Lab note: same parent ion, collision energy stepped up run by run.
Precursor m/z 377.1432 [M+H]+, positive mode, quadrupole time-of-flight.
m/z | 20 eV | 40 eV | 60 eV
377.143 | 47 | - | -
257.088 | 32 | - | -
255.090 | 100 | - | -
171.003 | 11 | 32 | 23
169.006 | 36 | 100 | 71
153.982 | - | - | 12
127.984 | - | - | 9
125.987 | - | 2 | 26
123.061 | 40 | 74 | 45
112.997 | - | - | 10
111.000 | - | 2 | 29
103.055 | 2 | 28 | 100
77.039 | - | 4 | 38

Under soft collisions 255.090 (C12H16ClN2O2+) leads; under hard collisions 103.055 (C8H7+) leads.
Question: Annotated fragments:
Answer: 255.090 C12H16ClN2O2+; 169.006 C8H6ClO2+; 153.982 C7H3ClO2+; 123.061 C8H8F+; 111.000 C6H4Cl+; 103.055 C8H7+; 77.039 C6H5+
Question: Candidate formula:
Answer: C20H22ClFN2O2
Question: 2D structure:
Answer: CC(c1cccc(F)c1)N1CCN(C(=O)c2cc(Cl)ccc2OC)CC1
Question: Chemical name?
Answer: 1-(5-chloro-2-methoxybenzoyl)-4-[1-(3-fluorophenyl)ethyl]piperazine
